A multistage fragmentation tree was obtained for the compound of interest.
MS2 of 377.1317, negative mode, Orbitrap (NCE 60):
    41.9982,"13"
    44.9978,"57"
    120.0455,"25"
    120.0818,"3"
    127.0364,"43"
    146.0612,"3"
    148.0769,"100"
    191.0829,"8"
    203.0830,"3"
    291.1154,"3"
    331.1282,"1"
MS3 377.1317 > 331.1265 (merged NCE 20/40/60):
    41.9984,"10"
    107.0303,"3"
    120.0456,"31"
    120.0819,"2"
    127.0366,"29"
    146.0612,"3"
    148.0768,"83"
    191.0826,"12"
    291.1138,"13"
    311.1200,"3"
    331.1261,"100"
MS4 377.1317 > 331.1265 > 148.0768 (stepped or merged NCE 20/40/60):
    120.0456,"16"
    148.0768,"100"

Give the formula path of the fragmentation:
C19H19F2N2O4- -(CH2O2)-> C18H17F2N2O2- -(C9H7F2NO)-> C9H10NO-
Which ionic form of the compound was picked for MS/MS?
[M+HCOO]-
Which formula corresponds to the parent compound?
C18H18F2N2O2
Proposed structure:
c1c(C(=O)NCCc2cccc(F)c2F)c2c([nH]c1=O)CCCC2
